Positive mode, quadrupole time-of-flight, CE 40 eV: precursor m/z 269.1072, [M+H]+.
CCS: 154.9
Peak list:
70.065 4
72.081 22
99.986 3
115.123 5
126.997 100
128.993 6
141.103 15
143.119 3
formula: C11H16N4O2S
fragments: 143.119 C7H15N2O+, 141.103 C7H13N2O+, 126.997 C4H3N2OS+, 115.123 C6H15N2+, 72.081 C4H10N+, 70.065 C4H8N+
groups: lactam; urea; thiazole
smiles: CCN1CCCN(C(=O)Nc2nccs2)CC1=O
